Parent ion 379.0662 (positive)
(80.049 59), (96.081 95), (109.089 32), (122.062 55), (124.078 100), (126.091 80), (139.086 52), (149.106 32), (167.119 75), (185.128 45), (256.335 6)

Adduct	[M+H]+
Candidate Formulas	C12H11N8O5P (-0.2 ppm), C11H18ClF6O3P (+0.8 ppm), C13H14Cl2F2N6O (+4.0 ppm), C15H20Cl2N2O3S (+4.6 ppm), C9H21Cl2N6O2PS (+7.4 ppm); 189 CHNOPSFCl formulas within 10 ppm
Formula	C15H20Cl2N2O3S
Fragments	167.119 C9H15N2O+; 126.091 C7H12NO+; 96.081 C6H10N+
Groups	amide; alcohol; tertiary amine; benzene ring; piperidine; aryl chloride
Smiles	NC(=O)CC1(O)CCCN(CCS(=O)c2cc(Cl)ccc2Cl)C1
Instrument	Bruker timsTOF Pro 2
Collision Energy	40 eV
Ccs	183.4
